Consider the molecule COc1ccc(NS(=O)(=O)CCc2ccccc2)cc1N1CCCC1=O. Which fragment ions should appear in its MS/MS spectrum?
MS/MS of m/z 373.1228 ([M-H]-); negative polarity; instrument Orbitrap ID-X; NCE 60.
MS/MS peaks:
strong (>30%): 190.074 [C10H10N2O2-]
medium (5-30%): 63.962 [O2S-] 161.071 [C9H9N2O-]
weak (<5%): 169.032 [C8H9O2S-]
